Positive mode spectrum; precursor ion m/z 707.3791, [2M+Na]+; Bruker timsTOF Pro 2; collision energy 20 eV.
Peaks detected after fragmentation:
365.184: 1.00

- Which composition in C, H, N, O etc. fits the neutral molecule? C20H26N2O3
- Count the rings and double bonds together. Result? 9
